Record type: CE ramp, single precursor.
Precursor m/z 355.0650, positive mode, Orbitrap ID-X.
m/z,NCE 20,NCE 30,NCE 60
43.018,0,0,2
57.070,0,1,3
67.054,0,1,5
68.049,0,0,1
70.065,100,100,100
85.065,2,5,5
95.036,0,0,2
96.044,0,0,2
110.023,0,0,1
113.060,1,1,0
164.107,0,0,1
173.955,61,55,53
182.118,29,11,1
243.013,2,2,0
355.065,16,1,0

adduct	[M+H]+
formula	C15H19BrN2O3
smiles	O=C(C1CCOCC1)N1CCC(Oc2ccncc2Br)C1
